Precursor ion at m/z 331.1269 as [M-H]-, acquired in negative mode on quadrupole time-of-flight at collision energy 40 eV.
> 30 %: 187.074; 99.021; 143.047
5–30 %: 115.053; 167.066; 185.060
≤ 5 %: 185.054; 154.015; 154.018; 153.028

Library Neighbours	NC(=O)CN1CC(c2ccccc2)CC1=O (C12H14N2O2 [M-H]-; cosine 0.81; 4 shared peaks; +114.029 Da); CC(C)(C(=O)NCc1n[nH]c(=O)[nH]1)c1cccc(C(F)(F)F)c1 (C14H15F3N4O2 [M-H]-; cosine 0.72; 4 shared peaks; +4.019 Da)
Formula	C15H19F3N2O3
Precursor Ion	C15H18F3N2O3-
Fragments	187.074 C10H10F3-; 185.060 C10H8F3-; 167.066 C10H9F2-; 143.047 C5H7N2O3-; 115.053 C4H7N2O2-
Smiles	CC(C)(C(=O)NCC(=O)NCCO)c1cccc(C(F)(F)F)c1
